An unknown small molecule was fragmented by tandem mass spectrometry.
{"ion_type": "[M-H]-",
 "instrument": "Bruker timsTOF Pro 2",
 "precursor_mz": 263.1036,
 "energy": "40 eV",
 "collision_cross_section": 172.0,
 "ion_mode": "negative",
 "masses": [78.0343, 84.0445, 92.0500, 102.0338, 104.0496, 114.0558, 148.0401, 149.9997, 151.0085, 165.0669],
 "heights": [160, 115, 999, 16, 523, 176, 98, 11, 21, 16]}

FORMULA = C13H16N2O4
SMILES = O=C(NC(Cc1ccncc1)C(=O)O)C1CCOC1
